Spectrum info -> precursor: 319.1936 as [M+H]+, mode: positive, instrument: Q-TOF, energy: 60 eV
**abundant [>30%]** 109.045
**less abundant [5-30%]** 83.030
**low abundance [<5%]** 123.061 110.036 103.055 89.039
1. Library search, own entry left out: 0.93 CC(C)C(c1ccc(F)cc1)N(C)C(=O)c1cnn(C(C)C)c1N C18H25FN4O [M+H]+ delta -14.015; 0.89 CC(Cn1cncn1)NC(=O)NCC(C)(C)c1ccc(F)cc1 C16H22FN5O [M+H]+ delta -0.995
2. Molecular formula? C17H23FN4O
3. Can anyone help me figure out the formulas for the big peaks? 109.045 C7H6F+
4. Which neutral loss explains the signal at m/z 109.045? C10H18N4O
5. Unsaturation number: 8
6. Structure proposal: Cc1c(C(=O)NC(c2ccccc2F)C(C)C)nnn1C(C)C
